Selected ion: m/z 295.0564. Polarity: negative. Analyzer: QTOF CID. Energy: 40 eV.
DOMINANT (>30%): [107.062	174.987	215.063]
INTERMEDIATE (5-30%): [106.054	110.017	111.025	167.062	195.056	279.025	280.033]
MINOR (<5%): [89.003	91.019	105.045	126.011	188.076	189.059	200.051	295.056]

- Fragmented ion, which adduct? [M-H]-
- Annotated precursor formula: C13H12FN2O3S-
- Give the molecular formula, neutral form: C13H13FN2O3S
- Which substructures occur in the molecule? methoxy, sulfonamide, benzene ring, pyridine, aryl fluoride
- SMILES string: COc1cc(S(=O)(=O)Nc2ccc(C)nc2)ccc1F
